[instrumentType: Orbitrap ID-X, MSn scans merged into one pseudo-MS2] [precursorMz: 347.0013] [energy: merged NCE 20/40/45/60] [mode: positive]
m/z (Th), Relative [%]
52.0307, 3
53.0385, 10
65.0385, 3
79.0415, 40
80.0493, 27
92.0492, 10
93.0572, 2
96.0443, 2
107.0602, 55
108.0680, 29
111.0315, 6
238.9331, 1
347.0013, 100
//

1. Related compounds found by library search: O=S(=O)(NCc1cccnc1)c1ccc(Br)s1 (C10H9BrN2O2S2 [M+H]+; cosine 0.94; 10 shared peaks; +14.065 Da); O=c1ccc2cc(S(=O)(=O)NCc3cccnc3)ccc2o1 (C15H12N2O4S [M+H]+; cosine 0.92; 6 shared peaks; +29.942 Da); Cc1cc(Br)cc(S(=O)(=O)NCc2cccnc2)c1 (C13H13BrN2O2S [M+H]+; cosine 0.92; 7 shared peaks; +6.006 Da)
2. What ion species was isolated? [M+H]+
3. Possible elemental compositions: C13H12Cl2N2O3S (-1.6 ppm), C10H6ClF2N6O2P (-1.8 ppm), C8H15Cl2F2O6P (-3.2 ppm); 70 CHNOPSFCl formulas within 5 ppm
4. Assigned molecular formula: C13H12Cl2N2O3S
5. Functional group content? methoxy; sulfonamide; benzene ring; pyridine; aryl chloride
6. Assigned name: 3,4-dichloro-2-methoxy-N-(pyridin-3-ylmethyl)benzenesulfonamide
7. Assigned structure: COc1c(S(=O)(=O)NCc2cccnc2)ccc(Cl)c1Cl
